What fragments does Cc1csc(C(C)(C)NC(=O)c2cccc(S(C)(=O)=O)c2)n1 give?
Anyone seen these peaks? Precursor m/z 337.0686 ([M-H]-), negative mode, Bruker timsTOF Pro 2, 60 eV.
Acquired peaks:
strong (>30%): 98.0073 [C4H4NS-] 78.9867 [CH3O2S-]
medium (5-30%): 63.9635 [O2S-] 70.9968 98.0121 92.0270
weak (<5%): 116.0495
CCS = 183.7
